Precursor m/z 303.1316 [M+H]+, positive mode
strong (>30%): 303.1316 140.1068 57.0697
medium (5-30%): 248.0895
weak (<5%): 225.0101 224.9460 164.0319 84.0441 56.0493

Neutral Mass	302.1242
Candidate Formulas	C9H23N2O7P (+0.1 ppm), C14H17F3N2O2 (+0.4 ppm), C9H18ClF3N6 (+3.2 ppm), C11H24ClFN2O2S (+4.0 ppm), C10H24FN2O3PS (+4.6 ppm); 20 CHNOPSFCl formulas within 5 ppm
Formula	C14H17F3N2O2
Precursor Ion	C14H18F3N2O2+
Smiles	CC(C)(C)C(=O)N1CC(Oc2ccnc(C(F)(F)F)c2)C1
Instrument	Orbitrap ID-X
Collision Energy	20% (normalized)
